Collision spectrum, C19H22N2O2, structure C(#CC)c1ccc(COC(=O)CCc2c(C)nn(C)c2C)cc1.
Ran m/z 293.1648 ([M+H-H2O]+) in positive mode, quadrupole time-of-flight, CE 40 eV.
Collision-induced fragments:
major (>30%) at m/z 117.070 [C9H9+].
moderate (5-30%) at m/z 91.055 [C7H7+]	115.055 [C9H7+].
